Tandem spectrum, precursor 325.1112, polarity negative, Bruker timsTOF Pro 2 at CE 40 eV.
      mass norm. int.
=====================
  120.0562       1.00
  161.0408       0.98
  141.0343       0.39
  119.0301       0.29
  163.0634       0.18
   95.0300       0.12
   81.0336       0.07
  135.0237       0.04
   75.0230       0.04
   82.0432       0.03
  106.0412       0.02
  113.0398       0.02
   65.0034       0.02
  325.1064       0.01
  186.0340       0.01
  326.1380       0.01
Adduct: [M-H]-
Neutral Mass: 326.1179
Candidate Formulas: C8H17F2N8O2P (+1.4 ppm), C17H15FN4O2 (+1.8 ppm), C17H18N4OS (-5.1 ppm), C20H14N4O (+5.3 ppm), C13H11FN10 (+10.0 ppm); 55 CHNOPSFCl formulas within 10 ppm
Formula: C17H15FN4O2
Fragments: 161.0408 C10H6FO-; 141.0343 C10H5O-; 120.0562 C6H6N3-; 95.0300 C6H4F-; 81.0336 C5H5O-; 75.0230 C6H3-
Smiles: O=C(NC1CCc2ncnn2C1)c1ccc(-c2ccccc2F)o1
Name: 5-(2-fluorophenyl)-N-{5H,6H,7H,8H-[1,2,4]triazolo[1,5-a]pyridin-6-yl}furan-2-carboxamide
